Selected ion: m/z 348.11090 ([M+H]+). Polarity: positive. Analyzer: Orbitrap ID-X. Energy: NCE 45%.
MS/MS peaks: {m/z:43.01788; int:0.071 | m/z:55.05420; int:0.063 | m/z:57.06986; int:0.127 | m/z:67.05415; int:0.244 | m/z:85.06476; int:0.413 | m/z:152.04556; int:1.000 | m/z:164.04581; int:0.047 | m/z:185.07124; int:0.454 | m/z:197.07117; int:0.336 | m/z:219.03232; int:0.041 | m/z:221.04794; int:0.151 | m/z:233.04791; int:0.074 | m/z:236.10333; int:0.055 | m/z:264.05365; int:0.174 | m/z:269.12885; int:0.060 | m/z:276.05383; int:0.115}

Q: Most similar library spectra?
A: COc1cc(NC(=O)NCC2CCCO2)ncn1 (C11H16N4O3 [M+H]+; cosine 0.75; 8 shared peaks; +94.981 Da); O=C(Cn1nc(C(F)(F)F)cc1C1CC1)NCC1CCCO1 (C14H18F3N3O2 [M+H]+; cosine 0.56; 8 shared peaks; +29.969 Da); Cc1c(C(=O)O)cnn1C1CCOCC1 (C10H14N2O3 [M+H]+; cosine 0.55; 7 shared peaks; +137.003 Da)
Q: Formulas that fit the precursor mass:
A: C17H18ClN3O3 (-0.1 ppm), C16H10FN9 (-2.0 ppm), C12H21ClF3N3OS (-2.8 ppm), C12H18ClF4N3O2 (+3.6 ppm); 37 CHNOPSFCl formulas within 5 ppm
Q: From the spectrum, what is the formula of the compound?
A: C17H18ClN3O3
Q: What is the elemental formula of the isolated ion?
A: C17H19ClN3O3+
Q: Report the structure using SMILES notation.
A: O=C1NC2=C(C(=O)N(CC3CCCO3)C2)C(c2ccccc2Cl)N1
